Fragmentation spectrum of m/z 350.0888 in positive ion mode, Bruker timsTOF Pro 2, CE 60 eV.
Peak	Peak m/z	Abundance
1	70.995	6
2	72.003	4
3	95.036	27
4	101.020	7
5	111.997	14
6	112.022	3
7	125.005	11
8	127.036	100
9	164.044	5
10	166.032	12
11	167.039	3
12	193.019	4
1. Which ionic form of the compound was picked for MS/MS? [M+H]+
2. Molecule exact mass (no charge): 349.0809
3. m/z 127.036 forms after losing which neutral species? C8H9N5OS
4. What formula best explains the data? C15H13F2N5OS
5. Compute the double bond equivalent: 11
6. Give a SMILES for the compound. Cc1nc(-c2nnc[nH]2)sc1C(=O)N(C)Cc1ccc(F)cc1F
7. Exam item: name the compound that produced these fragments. N-[(2,4-difluorophenyl)methyl]-N,4-dimethyl-2-(4H-1,2,4-triazol-3-yl)-1,3-thiazole-5-carboxamide
